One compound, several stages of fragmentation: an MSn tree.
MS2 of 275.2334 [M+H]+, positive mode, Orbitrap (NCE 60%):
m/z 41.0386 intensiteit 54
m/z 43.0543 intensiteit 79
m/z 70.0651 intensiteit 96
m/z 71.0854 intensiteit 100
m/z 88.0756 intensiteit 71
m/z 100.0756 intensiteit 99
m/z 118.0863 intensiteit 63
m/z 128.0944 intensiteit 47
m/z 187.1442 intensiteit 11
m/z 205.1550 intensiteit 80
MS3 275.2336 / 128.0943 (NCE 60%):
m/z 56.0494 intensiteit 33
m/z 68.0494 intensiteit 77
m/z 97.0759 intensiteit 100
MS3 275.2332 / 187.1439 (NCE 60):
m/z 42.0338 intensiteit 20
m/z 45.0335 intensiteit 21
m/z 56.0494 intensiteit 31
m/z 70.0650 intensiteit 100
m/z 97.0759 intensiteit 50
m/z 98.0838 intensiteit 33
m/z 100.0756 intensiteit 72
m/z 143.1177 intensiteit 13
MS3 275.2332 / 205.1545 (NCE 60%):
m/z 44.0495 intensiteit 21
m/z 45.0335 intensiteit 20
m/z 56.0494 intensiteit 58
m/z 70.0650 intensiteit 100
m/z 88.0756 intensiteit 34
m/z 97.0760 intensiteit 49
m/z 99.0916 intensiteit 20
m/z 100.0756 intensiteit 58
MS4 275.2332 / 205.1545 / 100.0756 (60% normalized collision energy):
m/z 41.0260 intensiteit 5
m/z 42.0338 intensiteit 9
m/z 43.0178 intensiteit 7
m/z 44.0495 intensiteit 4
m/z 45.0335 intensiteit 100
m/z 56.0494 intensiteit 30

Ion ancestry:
C14H31N2O3+, minus C8H19O2 gives C6H12N2O+
C14H31N2O3+, minus C5H12O gives C9H19N2O2+
C14H31N2O3+, minus C5H10 gives C9H21N2O3+, minus C4H11NO2 gives C5H10NO+
What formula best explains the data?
C14H30N2O3
Any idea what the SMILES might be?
CCC(C)(C)OCC(O)CN1CCN(CCO)CC1
